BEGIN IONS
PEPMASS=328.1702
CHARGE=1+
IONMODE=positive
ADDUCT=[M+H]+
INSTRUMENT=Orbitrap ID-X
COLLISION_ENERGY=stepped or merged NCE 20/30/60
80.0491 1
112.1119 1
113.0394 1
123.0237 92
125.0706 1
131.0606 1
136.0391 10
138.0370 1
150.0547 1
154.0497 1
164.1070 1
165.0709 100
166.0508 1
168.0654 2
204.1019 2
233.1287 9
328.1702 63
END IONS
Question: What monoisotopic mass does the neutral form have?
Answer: 327.1635
Question: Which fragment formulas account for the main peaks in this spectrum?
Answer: 165.0709 C10H10FO+; 123.0237 C7H4FO+
Question: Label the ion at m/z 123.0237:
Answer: C7H4FO+
Question: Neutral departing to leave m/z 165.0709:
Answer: C10H13NO
Question: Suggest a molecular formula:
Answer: C20H22FNO2
Question: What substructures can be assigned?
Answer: ketone, tertiary amine, benzene ring, morpholine, aryl fluoride
Question: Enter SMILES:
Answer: c1ccccc1C1CN(CCCC(=O)c2ccc(F)cc2)CCO1
